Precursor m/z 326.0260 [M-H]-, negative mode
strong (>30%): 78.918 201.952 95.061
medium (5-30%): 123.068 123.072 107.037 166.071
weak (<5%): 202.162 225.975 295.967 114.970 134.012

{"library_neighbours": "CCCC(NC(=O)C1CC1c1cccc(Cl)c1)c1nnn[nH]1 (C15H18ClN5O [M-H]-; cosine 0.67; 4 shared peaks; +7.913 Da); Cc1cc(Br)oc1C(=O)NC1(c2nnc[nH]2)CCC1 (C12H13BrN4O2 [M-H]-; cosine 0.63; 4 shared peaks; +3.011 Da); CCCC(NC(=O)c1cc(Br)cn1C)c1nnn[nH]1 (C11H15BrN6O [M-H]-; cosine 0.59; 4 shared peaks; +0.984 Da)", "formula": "C11H14BrN5O2", "smiles": "CCCC(NC(=O)c1oc(Br)cc1C)c1nnn[nH]1", "instrument": "Bruker timsTOF Pro 2", "collision_energy": "40 eV", "ccs": "173.0"}
